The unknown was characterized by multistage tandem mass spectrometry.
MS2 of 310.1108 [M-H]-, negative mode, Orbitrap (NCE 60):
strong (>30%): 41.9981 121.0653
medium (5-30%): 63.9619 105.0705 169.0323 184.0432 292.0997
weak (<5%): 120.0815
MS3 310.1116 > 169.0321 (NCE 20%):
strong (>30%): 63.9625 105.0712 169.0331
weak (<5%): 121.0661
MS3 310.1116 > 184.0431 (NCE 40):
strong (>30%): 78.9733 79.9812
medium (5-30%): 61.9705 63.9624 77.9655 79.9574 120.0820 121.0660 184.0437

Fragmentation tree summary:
C15H20NO4S- -(C7H11NO2)-> C8H9O2S-
C15H20NO4S- -(C7H10O2)-> C8H10NO2S-
formula	C15H21NO4S
smiles	Cc1ccc(S(=O)(=O)NC(=O)C2CCOC(C)C2)c(C)c1
